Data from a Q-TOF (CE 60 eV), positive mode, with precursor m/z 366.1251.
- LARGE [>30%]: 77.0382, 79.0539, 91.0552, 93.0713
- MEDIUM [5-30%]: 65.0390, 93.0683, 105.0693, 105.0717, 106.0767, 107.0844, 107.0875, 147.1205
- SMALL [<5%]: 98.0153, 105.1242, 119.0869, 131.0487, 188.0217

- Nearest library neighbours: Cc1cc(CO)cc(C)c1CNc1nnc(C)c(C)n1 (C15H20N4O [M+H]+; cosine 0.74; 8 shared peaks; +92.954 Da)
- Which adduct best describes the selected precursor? [M+Na]+
- MolecularFormula: C18H21N3O2S
- The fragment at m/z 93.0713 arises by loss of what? C11H12N3NaO2S
- Degrees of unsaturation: 10
- SMILES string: Cn1cc(-c2nc(C(=O)OCC3=CCC4CC3C4(C)C)cs2)cn1
